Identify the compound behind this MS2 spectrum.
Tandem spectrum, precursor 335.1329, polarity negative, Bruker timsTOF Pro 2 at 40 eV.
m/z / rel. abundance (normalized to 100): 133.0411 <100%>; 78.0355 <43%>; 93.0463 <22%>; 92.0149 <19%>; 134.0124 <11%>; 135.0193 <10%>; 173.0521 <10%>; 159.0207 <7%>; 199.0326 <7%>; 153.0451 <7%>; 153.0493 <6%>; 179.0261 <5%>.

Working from [M-H]-: M = 335.1329 + 1.0073 = 336.1402 Da.
Formula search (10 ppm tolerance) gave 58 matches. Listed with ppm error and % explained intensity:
C17H22FN2O2P -0.3 ppm, 100%
C16H18F2N4O2 +1.2 ppm, 100%
C11H16N10O3 -1.5 ppm, 96%
Candidate C16H18F2N4O2 preferred (+1.2 ppm, RDBE 9); candidates such as C17H22FN2O2P achieve the same coverage only with more heteroatom kinds.
Fragments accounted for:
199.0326 C8H5F2N2O2-, loss of C8H12N2
179.0261 C8H4FN2O2-, loss of C8H13FN2
159.0207 C8H3N2O2-, loss of C8H14F2N2
135.0193 C6H3N2O2-, loss of C10H14F2N2
134.0124 C6H2N2O2-, loss of C10H15F2N2
133.0411 C7H5N2O-, loss of C9H12F2N2O
93.0463 C5H5N2-, loss of C11H12F2N2O2
78.0355 C5H4N-, loss of C11H13F2N3O2
Everything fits CC(c1ccncc1)N(C)C(=O)Nc1cccc(OCC(F)F)n1, a C16H18F2N4O2 molecule.
